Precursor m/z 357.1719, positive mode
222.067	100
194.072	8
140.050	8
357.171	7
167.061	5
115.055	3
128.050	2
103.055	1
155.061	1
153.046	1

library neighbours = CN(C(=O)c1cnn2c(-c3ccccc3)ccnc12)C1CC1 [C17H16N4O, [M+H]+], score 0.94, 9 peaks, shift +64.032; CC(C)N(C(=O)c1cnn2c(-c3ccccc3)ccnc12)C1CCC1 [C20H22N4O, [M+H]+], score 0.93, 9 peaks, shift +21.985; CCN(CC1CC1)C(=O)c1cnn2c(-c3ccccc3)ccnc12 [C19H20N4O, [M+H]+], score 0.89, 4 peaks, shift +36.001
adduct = [M+H]+
formula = C22H20N4O
smiles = CN(CCc1ccccc1)C(=O)c1cnn2c(-c3ccccc3)ccnc12
name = N-methyl-7-phenyl-N-(2-phenylethyl)pyrazolo[1,5-a]pyrimidine-3-carboxamide
instrument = Bruker timsTOF Pro 2
collision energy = 20/40/60 eV combined
ccs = 184.3
